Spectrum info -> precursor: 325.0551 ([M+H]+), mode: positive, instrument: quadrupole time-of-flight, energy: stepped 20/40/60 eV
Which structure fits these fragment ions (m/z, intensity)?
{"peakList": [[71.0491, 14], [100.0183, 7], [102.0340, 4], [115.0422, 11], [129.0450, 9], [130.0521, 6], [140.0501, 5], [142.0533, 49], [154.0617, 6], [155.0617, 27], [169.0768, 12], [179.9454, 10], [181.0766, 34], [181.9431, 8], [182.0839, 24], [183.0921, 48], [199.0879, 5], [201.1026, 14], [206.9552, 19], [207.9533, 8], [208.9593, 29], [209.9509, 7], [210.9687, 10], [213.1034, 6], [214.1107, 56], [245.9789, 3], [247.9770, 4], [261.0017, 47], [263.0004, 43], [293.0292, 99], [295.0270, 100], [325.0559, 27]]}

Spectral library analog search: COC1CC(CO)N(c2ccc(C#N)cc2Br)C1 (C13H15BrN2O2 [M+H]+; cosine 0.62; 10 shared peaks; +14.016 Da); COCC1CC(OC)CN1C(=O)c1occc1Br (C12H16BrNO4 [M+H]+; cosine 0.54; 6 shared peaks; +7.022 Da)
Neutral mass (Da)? 324.0473
Elemental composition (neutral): C14H17BrN2O2
Q: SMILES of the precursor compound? COCC1CC(OC)CN1c1ccc(C#N)cc1Br
